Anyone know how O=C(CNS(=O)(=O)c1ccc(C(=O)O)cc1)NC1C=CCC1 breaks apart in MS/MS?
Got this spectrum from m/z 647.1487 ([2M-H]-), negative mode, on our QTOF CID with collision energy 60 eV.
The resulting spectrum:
major [> 30 %]: 213.034 [C8H9N2O3S-] | moderate [5–30 %]: 141.002 [C6H5O2S-], 149.072, 156.012 [C6H6NO2S-] | minor [≤ 5 %]: 137.072 [C7H9N2O-], 170.028 [C7H8NO2S-], 207.048
CCS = 234.0
